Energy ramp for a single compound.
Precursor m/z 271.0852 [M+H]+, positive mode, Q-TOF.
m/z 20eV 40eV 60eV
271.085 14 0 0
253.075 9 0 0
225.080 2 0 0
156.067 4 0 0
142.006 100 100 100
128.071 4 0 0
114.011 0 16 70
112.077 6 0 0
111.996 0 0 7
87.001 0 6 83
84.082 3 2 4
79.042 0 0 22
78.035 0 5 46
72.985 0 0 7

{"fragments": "142.006 C6H5ClNO+, 114.011 C5H5ClN+, 78.035 C5H4N+", "formula": "C12H15ClN2O3", "smiles": "Cn1cc(Cl)cc1C(=O)N1CCCC(C(=O)O)C1"}
